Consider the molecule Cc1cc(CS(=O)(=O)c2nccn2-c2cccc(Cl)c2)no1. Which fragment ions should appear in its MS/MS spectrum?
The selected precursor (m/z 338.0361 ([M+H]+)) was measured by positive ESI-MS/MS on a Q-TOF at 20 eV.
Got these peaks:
**large** 274.0747, 338.0364 [C14H13ClN3O3S+]
**medium** 96.0452 [C5H6NO+], 179.0386 [C9H8ClN2+], 191.0384, 192.0449, 224.9892 [C9H6ClN2OS+]
**small** 204.0334, 232.0643
